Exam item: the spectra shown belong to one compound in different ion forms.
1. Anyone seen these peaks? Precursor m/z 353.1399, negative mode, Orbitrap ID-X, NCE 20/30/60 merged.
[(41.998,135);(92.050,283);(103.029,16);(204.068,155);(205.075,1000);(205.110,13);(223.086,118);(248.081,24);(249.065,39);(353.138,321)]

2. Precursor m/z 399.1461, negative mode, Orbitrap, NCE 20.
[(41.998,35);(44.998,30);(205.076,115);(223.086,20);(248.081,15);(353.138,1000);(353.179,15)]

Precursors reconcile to 354.1472 from 353.1399 as [M-H]-, 354.1479 from 399.1461 as [M+HCOO]-.
Elemental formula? C22H18N4O. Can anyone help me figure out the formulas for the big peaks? from the [M-H]- precursor, 205.075 C14H9N2-; 204.068 C14H8N2-; 92.050 C6H6N-; 41.998 CNO-. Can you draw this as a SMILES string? c1cccnc1-c1cc(C(=O)NCCc2ccncc2)c2ccccc2n1. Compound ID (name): 2-(pyridin-2-yl)-N-[2-(pyridin-4-yl)ethyl]quinoline-4-carboxamide.
